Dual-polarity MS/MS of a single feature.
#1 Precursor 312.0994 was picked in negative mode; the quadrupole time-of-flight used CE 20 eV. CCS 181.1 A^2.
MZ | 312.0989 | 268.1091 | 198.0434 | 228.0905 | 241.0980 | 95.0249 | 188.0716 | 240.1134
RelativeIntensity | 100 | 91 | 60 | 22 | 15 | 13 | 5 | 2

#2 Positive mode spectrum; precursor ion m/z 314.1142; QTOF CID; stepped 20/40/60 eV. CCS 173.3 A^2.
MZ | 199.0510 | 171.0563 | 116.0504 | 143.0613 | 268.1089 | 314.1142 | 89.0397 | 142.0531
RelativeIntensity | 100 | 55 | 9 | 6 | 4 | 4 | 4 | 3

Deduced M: 313.1067 from 312.0994 as [M-H]-, 313.1069 from 314.1142 as [M+H]+.
formula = C16H15N3O4
fragments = from the [M-H]- precursor, 268.1091 C15H14N3O2-; 241.0980 C14H13N2O2-; 198.0434 C11H6N2O2-; 188.0716 C11H10NO2-; 95.0249 C4H3N2O-
smiles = c1c(Oc2cnccn2)cccc1C(=O)N1CCCC1C(=O)O
